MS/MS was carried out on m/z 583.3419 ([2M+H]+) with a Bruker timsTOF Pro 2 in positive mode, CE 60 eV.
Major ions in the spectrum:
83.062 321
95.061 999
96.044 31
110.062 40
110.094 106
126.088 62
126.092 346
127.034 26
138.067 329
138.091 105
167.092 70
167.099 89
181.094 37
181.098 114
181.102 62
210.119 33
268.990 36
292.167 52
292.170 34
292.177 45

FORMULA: C14H21N5O2
FRAGMENTS: 167.092 C7H11N4O+; 126.088 C5H10N4+; 110.094 C7H12N+; 96.044 C5H6NO+; 95.061 C5H7N2+
GROUPS: urea; pyrazole
SMILES: CCc1noc(CC)c1CNC(=O)NCc1cnn(C)c1
